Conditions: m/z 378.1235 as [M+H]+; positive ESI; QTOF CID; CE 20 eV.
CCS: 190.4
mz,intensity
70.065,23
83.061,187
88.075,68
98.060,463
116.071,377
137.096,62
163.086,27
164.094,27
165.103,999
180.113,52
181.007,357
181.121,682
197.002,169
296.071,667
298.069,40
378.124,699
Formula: C16H19N5O4S
Smiles: Cn1cc(C2OCCCC2NS(=O)(=O)c2ccc3[nH]c(=O)[nH]c3c2)cn1
Name: N-[(2R,3S)-2-(1-methyl-1H-pyrazol-4-yl)oxan-3-yl]-2-oxo-2,3-dihydro-1H-1,3-benzodiazole-5-sulfonamide
